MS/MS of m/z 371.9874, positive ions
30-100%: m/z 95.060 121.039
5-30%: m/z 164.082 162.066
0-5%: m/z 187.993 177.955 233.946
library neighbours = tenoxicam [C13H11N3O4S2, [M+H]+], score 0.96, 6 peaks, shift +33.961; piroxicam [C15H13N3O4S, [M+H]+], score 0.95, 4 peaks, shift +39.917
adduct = [M+H]+
formula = C13H10ClN3O4S2
fragments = 164.082 C8H10N3O+, 121.039 C6H5N2O+, 95.060 C5H7N2+
class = Carboxylic acids and derivatives / Amino acids, peptides, and analogues
smiles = CN1C(C(=O)Nc2ccccn2)=C(O)c2sc(Cl)cc2S1(=O)=O
name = Lornoxicam
instrument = Orbitrap ID-X
collision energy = NCE 30
